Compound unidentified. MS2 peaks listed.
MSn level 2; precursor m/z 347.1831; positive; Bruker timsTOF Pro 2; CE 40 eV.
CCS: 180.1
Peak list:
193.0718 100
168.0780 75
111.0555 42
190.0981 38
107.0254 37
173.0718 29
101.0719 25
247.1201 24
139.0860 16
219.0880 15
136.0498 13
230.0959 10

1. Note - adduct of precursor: [M+H]+
2. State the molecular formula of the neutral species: C16H22N6O3
3. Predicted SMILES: CN1CCN(C2CCN(c3c(C#N)c(=O)n(C)c(=O)n3C)CC2)C1=O
